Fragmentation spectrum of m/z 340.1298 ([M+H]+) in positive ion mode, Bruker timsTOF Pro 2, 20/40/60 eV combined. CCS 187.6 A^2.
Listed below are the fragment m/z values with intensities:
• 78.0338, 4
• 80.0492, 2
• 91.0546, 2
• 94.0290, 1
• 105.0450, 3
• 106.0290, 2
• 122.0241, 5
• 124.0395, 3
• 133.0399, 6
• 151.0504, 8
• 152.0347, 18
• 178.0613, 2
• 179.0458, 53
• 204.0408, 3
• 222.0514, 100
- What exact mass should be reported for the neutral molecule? 339.1219
- Which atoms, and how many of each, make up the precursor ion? C18H18N3O4+
- MS2 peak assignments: 222.0514 C9H8N3O4+
- m/z 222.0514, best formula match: C9H8N3O4+
- Loss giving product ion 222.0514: C9H10
- Based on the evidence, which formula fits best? C18H17N3O4
- How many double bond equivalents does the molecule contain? 12
- Anyone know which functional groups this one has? ester; benzene ring; pyridine; pyrimidine
- Predicted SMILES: CCC(OC(=O)c1cnc2c(c1)c(=O)[nH]c(=O)n2C)c1ccccc1
